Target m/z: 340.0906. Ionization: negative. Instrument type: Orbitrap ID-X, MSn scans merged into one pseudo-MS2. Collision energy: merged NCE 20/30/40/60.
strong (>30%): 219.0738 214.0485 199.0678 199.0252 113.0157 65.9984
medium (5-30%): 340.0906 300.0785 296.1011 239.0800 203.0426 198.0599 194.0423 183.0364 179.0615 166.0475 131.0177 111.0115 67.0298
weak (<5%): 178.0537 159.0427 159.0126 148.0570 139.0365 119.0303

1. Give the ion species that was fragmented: [M-H]-
2. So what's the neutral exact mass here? 341.0987
3. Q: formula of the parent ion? C15H13F3N3O3-
4. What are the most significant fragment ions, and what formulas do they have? 296.1011 C14H13F3N3O-; 214.0485 C10H7F3NO-; 199.0252 C9H4F3NO-
5. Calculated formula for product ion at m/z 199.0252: C9H4F3NO-
6. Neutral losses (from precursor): CO2 (carbon dioxide) to 296.1011
7. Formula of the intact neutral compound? C15H14F3N3O3
8. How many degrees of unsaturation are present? 9
9. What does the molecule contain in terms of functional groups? carboxylic acid; amide; benzene ring; pyrazole; trifluoromethyl
10. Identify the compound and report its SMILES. CN(Cc1ccccc1C(F)(F)F)C(=O)Cn1cc(C(=O)O)cn1
